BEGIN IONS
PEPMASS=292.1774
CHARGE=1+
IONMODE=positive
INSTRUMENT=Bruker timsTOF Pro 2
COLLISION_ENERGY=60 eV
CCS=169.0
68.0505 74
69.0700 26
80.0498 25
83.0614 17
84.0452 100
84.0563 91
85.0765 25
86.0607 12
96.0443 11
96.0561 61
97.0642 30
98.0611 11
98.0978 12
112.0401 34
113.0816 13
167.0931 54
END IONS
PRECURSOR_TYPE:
[M+H]+
Uncharged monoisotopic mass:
291.1695
Determine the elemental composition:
C14H21N5O2
Candidate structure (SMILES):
Cn1nncc1CNC(=O)C1CC(=O)N(C2CCCC2)C1
